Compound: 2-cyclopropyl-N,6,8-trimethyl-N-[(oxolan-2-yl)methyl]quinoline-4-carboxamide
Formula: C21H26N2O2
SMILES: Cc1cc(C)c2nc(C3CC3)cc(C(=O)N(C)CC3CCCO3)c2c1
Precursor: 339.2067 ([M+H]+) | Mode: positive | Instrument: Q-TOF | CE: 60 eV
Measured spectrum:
**ABUNDANT** 181.0894 [C13H11N+] 182.0969 [C13H12N+] 196.1130 [C14H14N+] 197.1203 [C14H15N+] 198.1279 [C14H16N+]
**LESS ABUNDANT** 128.0624 129.0703 156.0818 [C11H10N+] 167.0737 [C12H9N+] 170.0968 [C12H12N+] 171.1045 [C12H13N+] 180.0817 [C13H10N+] 195.1040 [C14H13N+] 211.1354 255.1502 [C16H19N2O+]
